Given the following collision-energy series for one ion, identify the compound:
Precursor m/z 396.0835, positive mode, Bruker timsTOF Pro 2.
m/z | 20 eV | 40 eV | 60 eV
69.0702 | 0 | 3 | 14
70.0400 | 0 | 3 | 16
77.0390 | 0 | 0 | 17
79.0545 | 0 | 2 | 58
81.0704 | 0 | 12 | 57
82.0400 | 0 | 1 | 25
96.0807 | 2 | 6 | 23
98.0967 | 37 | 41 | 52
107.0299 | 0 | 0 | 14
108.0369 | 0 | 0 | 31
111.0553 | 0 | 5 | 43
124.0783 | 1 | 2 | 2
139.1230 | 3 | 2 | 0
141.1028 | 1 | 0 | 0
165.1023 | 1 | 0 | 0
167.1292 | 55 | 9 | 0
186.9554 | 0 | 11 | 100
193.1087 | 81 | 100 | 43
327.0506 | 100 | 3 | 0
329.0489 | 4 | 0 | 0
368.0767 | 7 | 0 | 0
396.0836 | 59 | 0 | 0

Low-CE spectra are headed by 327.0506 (C14H17BrFN2O+); high-CE spectra are headed by 186.9554 (C7H5BrF+).
1. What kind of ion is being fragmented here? [M+H]+
2. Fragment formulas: 327.0506 C14H17BrFN2O+; 193.1087 C9H13N4O+; 186.9554 C7H5BrF+; 167.1292 C8H15N4+; 111.0553 C5H7N2O+; 108.0369 C7H5F+; 107.0299 C7H4F+; 98.0967 C6H12N+
3. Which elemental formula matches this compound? C16H19BrFN5O
4. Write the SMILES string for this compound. O=C(NCc1cc(F)ccc1Br)N1CCCC(Cn2ccnn2)C1
